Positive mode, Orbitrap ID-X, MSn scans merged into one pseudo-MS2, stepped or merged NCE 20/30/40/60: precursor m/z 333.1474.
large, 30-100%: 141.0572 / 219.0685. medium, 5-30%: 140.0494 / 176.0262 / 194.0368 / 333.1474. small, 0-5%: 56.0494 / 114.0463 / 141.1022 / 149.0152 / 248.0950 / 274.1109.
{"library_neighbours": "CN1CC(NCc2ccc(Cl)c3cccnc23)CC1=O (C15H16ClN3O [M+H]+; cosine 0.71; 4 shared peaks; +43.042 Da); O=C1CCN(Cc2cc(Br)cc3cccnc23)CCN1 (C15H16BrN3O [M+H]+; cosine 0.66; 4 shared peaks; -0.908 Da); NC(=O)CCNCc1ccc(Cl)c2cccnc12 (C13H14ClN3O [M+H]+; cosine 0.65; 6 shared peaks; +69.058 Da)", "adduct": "[M+H]+", "neutral_mass": "332.1404", "formula": "C17H21ClN4O", "smiles": "CNC(=O)CN1CCN(c2ccc3ccc(Cl)c(C)c3n2)CC1"}
